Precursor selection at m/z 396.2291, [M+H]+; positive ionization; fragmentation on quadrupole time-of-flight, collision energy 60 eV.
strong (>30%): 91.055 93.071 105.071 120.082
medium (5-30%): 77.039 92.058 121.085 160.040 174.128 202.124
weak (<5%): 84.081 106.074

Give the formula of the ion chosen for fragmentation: C23H30N3O3+. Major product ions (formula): 202.124 C13H16NO+; 174.128 C12H16N+; 160.040 C9H6NO2+; 120.082 C8H10N+; 105.071 C8H9+; 93.071 C7H9+; 91.055 C7H7+; 77.039 C6H5+. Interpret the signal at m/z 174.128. C12H16N+. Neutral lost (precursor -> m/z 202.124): C10H14N2O2. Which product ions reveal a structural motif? 91.055 = benzyl/tropylium; 84.081 = tetrahydropyridinium (piperidine type); 77.039 = phenyl. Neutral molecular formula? C23H29N3O3. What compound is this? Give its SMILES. COCc1ccccc1CNC(=O)NCc1ccc(C(=O)N2CCCCC2)cc1. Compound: 3-{[2-(methoxymethyl)phenyl]methyl}-1-{[4-(piperidine-1-carbonyl)phenyl]methyl}urea.
